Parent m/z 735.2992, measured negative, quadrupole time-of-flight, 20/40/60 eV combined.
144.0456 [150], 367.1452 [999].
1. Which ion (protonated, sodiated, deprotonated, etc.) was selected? [2M-H]-
2. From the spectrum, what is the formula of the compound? C24H20N2O2
3. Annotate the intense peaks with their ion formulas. 367.1452 C24H19N2O2-; 144.0456 C9H6NO-
4. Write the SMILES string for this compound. CC(NC(=O)c1cc2ccccc2c(=O)[nH]1)c1ccc(-c2ccccc2)cc1
